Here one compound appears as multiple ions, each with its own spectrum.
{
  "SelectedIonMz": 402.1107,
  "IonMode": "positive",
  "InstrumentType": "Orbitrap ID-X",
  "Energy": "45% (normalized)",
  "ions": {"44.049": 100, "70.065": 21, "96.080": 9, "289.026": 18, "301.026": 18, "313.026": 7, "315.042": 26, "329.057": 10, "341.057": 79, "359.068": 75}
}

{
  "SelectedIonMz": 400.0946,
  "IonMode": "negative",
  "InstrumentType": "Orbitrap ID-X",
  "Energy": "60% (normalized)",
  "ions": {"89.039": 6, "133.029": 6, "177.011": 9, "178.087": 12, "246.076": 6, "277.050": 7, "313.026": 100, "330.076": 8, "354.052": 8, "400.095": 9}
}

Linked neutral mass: 401.1034 from 402.1107 as [M+H]+, 401.1019 from 400.0946 as [M-H]-
{"formula": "C21H20ClNO5", "fragments": "from the [M-H]- precursor, 354.052 C19H13ClNO4-; 330.076 C20H12NO4-; 313.026 C17H10ClO4-; 277.050 C17H9O4-; 133.029 C8H5O2-", "smiles": "CN1CCC(c2c(O)cc(O)c3c(=O)cc(-c4ccccc4Cl)oc23)C1CO", "name": "riviciclib"}
